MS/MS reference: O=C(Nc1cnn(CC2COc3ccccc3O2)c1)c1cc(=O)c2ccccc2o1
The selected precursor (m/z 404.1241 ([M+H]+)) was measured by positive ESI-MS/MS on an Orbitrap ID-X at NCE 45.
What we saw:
m/z (Th)	Intensity	annotation
91.054	38	C7H7+
107.049	25	C7H7O+
109.028	26	C6H5O2+
119.049	59	C8H7O+
121.028	81	C7H5O2+
121.064	41	C8H9O+
149.059	55	C9H9O2+
254.056	37	C13H8N3O3+
256.072	30	C13H10N3O3+
266.093	19	C15H12N3O2+
267.100	18
278.093	25	C16H12N3O2+
294.088	100	C16H12N3O3+
295.095	44
296.103	41	C16H14N3O3+
404.125	34	C22H18N3O5+
